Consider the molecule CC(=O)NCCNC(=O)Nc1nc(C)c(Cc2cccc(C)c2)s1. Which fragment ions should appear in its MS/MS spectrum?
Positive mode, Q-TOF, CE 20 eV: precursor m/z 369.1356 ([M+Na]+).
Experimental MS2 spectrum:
125.0690:8 151.0484:100 241.0777:71 243.0743:3 369.1363:43
Ion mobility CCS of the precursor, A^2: 202.1
